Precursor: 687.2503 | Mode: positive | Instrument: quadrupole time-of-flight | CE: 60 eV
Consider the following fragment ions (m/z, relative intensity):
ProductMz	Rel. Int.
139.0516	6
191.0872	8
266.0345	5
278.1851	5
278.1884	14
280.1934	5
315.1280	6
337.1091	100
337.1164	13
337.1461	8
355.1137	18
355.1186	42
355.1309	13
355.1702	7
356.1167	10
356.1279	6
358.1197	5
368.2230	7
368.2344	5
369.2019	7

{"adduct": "[2M+Na]+", "formula": "C16H20N4O2S", "fragments": "337.1091 C16H18N4NaOS+", "smiles": "CCC(=O)N1CCCCC1C(=O)Nc1cc(-c2cccs2)n[nH]1"}
